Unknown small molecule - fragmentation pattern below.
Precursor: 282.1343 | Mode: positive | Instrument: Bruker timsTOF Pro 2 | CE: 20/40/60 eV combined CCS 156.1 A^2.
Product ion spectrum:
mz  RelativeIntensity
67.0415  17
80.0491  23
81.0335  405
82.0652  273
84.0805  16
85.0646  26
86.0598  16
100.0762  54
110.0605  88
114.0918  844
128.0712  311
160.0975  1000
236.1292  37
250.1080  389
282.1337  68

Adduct [M+H]+ -> M = 282.1343 - 1.0073 = 281.1270 Da
16 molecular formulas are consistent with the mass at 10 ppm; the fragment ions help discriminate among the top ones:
C11H20FNO6 -1.6 ppm, 71%
C14H19NO5 +2.5 ppm, 97%
C9H20ClN5O3 +5.5 ppm, 82%
C8H20N5O4P +6.2 ppm, 96%
C11H23NO5S -9.5 ppm, 71%
Fragment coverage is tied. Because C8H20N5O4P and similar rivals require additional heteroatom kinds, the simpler C14H19NO5 is chosen (+2.5 ppm; RDBE 6).
Sub-formulas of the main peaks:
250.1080 C13H16NO4+, loss of methanol (CH4O)
160.0975 C7H14NO3+, loss of C7H6O2
128.0712 C6H10NO2+, loss of C8H10O3
114.0918 C6H12NO+, loss of C8H8O4
81.0335 C5H5O+, loss of C9H15NO4
Here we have 1-[3-(furan-2-yl)propanoyl]-2-(methoxymethyl)pyrrolidine-2-carboxylic acid, C14H19NO5, whose SMILES is C(Cc1ccco1)C(=O)N1CCCC1(COC)C(=O)O.
